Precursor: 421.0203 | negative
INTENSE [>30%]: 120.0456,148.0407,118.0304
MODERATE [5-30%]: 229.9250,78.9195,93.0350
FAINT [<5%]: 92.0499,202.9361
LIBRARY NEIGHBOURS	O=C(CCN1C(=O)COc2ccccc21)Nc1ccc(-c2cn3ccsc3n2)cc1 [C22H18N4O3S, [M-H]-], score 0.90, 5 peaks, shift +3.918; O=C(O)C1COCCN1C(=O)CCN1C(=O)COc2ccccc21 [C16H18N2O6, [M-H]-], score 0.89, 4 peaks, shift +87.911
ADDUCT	[M-H]-
FORMULA	C18H16BrFN2O4
FRAGMENTS	148.0407 C8H6NO2-, 120.0456 C7H6NO-, 93.0350 C6H5O-, 78.9195 Br-
SMILES	COc1c(Br)cc(F)cc1NC(=O)CCN1C(=O)COc2ccccc21
INSTRUMENT	Bruker timsTOF Pro 2
COLLISION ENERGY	60 eV
CCS	184.7
